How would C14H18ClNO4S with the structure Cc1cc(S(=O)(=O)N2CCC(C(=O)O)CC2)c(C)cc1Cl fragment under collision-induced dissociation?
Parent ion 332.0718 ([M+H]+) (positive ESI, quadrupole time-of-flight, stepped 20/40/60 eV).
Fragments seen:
77.039 (34%) | 82.065 (17%) | 103.054 (72%) | 139.031 (100%) | 202.993 (32%) | 232.020 (31%) | 286.066 (70%) | 314.061 (29%) | 332.072 (15%)
Ion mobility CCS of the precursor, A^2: 169.1
